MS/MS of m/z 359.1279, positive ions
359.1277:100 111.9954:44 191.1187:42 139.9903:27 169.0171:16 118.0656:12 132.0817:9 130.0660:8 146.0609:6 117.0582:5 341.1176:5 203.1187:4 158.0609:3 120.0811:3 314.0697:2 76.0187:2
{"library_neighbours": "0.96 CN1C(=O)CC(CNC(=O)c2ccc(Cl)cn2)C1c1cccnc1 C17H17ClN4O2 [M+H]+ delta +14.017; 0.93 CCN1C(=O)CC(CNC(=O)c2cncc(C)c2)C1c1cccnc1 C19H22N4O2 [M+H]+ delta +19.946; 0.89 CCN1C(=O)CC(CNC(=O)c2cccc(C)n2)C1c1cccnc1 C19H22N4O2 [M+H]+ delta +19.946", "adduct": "[M+H]+", "neutral_mass": "358.1197", "candidate_formulas": "C17H24Cl2N2O2 (-2.4 ppm), C18H19ClN4O2 (+2.7 ppm), C12H24Cl2N4O4 (+8.8 ppm), C11H24ClN4O5P (+9.3 ppm), C16H18ClF3N4 (+9.5 ppm); 95 CHNOPSFCl formulas within 10 ppm", "formula": "C18H19ClN4O2", "precursor_ion": "C18H20ClN4O2+", "fragments": "191.1187 C11H15N2O+; 169.0171 C7H6ClN2O+; 146.0609 C9H8NO+; 139.9903 C6H3ClNO+; 132.0817 C9H10N+; 130.0660 C9H8N+; 118.0656 C8H8N+; 111.9954 C5H3ClN+", "smiles": "CCN1C(=O)CC(CNC(=O)c2ccc(Cl)cn2)C1c1cccnc1", "instrument": "Bruker timsTOF Pro 2", "collision_energy": "stepped 20/40/60 eV", "ccs": "190.2"}
